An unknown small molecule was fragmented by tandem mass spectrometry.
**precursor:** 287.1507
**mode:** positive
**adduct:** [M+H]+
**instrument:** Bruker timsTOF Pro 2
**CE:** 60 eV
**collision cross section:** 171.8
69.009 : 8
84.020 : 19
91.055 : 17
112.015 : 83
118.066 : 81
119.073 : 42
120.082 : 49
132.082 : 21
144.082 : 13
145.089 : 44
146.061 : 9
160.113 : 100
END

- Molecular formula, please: C15H18N4O2
- Which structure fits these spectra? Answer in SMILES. CC(C)(C)c1ccc2c(c1)CCN2C(=O)c1nc(=O)[nH][nH]1
